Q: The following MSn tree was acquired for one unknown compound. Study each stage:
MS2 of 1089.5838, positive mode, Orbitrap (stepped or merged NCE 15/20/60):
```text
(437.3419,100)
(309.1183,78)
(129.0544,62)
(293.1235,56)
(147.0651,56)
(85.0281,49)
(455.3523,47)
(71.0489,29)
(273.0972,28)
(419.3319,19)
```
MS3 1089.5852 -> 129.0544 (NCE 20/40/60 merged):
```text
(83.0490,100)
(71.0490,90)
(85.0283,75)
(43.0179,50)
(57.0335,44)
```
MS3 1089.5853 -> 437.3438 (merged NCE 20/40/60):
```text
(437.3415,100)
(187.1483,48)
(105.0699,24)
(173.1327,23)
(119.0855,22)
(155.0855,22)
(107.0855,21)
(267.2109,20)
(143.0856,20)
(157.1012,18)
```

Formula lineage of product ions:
C54H89O22+ -(C48H80O19)-> C6H9O3+
1. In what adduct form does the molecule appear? [M+H]+
2. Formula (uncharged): C54H88O22
3. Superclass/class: Terpene glycosides
4. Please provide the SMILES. CC1OC(OC2C(OC3CCC4(C)C(CCC5(C)C4C=CC46OCC7(CCC(C)(C)CC74)C(OC4OC(C)C(O)C(O)C4O)CC56C)C3(C)CO)OC(CO)C(O)C2OC2OC(CO)C(O)C(O)C2O)C(O)C(O)C1O
